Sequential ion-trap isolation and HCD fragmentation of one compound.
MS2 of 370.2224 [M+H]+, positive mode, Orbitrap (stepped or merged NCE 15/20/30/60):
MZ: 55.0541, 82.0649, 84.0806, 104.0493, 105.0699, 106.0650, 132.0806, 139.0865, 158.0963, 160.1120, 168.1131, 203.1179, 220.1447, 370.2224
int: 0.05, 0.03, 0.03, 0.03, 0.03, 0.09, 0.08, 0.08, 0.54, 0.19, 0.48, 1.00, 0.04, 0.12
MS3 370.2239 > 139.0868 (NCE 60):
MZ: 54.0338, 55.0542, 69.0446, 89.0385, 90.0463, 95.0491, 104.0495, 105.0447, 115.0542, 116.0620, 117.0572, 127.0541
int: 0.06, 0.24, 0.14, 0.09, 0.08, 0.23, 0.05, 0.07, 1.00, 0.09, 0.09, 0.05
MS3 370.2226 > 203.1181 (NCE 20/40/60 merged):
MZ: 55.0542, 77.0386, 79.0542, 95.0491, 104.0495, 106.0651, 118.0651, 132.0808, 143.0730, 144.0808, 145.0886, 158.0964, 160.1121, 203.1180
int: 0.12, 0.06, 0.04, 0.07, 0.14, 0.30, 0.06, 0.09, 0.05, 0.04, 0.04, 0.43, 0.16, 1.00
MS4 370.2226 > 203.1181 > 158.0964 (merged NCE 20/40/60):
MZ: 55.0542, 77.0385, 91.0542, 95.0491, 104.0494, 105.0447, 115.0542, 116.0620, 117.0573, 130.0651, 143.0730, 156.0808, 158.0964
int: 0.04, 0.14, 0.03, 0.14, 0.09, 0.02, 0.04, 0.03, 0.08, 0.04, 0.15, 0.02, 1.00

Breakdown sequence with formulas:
C20H28N5O2+ -(C13H17N3O)-> C7H11N2O+
C20H28N5O2+ -(C8H13N3O)-> C12H15N2O+ -(CH3NO)-> C11H12N+
{"formula": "C20H27N5O2", "smiles": "Cc1noc(C2CCCN(C(=O)NCC3CCN(c4ccccc4)C3)C2)n1"}
